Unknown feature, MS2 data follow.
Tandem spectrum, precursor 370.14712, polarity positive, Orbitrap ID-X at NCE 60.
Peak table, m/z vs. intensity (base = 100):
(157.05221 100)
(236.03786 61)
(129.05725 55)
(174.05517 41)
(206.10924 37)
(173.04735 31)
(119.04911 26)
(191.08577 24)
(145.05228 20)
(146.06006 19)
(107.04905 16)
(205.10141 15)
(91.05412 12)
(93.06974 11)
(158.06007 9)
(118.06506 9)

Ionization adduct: [M+H]+. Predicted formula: C21H23NO3S. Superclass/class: Phenylpropanoids and polyketides / Stilbenes. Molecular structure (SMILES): CCCN1CC(c2ccc(S(C)(=O)=O)cc2)=C(c2ccc(C)cc2)C1=O. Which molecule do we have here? Imrecoxib.
